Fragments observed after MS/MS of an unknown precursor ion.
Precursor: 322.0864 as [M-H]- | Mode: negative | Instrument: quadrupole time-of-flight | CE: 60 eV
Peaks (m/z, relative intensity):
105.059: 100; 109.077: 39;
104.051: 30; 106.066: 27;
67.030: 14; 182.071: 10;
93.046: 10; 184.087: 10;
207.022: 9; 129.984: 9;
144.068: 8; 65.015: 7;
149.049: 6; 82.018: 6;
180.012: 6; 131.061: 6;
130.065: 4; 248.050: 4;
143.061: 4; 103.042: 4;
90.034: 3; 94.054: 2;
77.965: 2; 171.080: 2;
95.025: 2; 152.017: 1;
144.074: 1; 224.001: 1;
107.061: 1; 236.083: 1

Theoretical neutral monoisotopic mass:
323.0940
Molecular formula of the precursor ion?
C14H16N3O4S-
Which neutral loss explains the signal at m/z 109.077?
C8H7NO4S
Best-fit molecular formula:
C14H17N3O4S
Structural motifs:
carboxylic acid, aniline nitrogen, sulfonamide, benzene ring, pyrazole
Any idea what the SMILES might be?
c1cc(C(=O)O)c(C)cc1NS(=O)(=O)c1cnn(C(C)C)c1
